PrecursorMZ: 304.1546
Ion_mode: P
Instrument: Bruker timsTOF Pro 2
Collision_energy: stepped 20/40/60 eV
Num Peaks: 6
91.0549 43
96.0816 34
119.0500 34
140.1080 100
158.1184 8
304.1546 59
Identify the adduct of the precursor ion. [M+H]+
Exact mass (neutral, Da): 303.1471
Ion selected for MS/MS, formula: C17H22NO4+
Product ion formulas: 158.1184 C8H16NO2+, 140.1080 C8H14NO+, 119.0500 C8H7O+, 96.0816 C6H10N+, 91.0549 C7H7+
Can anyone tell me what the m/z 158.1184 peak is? C8H16NO2+
Precursor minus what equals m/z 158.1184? C9H6O2
Are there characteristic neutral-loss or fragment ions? 91.0549 = benzyl/tropylium
Candidate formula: C17H21NO4
In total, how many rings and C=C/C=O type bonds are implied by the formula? 8
Notes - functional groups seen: carboxylic acid, amide, benzene ring, piperidine
Top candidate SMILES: O=C(O)CCC1CCCN(C(=O)C2COc3ccccc32)C1
